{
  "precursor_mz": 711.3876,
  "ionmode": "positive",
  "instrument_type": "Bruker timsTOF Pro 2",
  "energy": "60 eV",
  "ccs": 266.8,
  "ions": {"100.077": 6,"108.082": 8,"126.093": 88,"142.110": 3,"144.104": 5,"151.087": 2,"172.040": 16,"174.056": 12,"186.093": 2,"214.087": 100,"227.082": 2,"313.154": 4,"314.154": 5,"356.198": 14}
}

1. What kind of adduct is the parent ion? [2M+H]+
2. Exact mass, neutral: 355.1896
3. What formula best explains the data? C20H25N3O3
4. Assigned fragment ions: 356.198 C20H26N3O3+; 214.087 C13H12NO2+; 174.056 C10H8NO2+; 172.040 C10H6NO2+; 126.093 C7H12NO+
5. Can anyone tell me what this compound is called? (3R)-1-[1-(2-propoxyquinoline-3-carbonyl)azetidin-3-yl]pyrrolidin-3-ol
6. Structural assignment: C(CC)Oc1nc2ccccc2cc1C(=O)N1CC(N2CCC(O)C2)C1
